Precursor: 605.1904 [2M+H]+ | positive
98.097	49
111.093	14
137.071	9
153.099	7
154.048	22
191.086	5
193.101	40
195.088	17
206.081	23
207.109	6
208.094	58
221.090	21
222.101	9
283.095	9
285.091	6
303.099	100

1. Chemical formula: C10H17F3N2O3S
2. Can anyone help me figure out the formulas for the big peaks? 221.090 C9H12F3N2O+, 154.048 C5H7F3NO+, 98.097 C6H12N+
3. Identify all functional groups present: amide; sulfonamide; piperidine; trifluoromethyl
4. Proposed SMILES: CS(=O)(=O)NCC1CCCN(C(=O)CC(F)(F)F)C1
5. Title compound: N-{[1-(3,3,3-trifluoropropanoyl)piperidin-3-yl]methyl}methanesulfonamide
6. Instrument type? Bruker timsTOF Pro 2
7. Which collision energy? 60 eV
8. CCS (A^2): 215.4
